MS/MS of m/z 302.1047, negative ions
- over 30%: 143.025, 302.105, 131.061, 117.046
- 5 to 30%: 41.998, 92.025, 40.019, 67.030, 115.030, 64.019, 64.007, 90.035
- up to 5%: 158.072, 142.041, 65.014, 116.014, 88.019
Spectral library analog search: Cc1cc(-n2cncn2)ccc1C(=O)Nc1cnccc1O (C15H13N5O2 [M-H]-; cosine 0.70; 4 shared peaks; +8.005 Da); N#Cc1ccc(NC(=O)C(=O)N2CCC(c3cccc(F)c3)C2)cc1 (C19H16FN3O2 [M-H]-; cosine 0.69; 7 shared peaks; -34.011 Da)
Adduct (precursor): [M-H]-
Candidate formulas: C17H13N5O (-0.1 ppm), C10H23Cl2N3O3 (+1.1 ppm), C9H23ClN3O4P (+1.7 ppm), C7H19F2N7S2 (+2.8 ppm); 18 CHNOPSFCl formulas within 5 ppm
Which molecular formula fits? C17H13N5O
Label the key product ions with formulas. 158.072 C9H8N3-; 143.025 C8H3N2O-; 117.046 C7H5N2-; 115.030 C7H3N2-; 90.035 C6H4N-; 41.998 CNO-
Double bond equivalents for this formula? 14
Which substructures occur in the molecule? amide, nitrile, benzene ring, pyrazole, pyrimidine
Proposed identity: N-(3-CYANOPHENYL)-7-CYCLOPROPYLPYRAZOLO[1,5-A]PYRIMIDINE-5-CARBOXAMIDE
Compound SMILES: N#Cc1cccc(NC(=O)c2cc(C3CC3)n3nccc3n2)c1
Instrument: Orbitrap ID-X, MSn scans merged into one pseudo-MS2
CE: merged NCE 20/40/45/60
